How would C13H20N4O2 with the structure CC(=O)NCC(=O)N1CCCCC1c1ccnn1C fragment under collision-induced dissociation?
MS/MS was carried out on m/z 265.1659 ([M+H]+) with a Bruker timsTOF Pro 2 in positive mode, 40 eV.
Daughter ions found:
m/z,intensidad,asignación
70.066,0.06,C4H8N+
83.061,0.18,C4H7N2+
84.081,0.09,C5H10N+
94.066,0.05,C6H8N+
95.061,0.61,C5H7N2+
97.077,0.09,C5H9N2+
108.081,0.06,C7H10N+
121.076,0.15,C7H9N2+
133.077,0.05,C8H9N2+
135.092,0.06,C8H11N2+
149.108,1.00,C9H13N2+
166.134,0.32,C9H16N3+
Collision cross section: 157.7
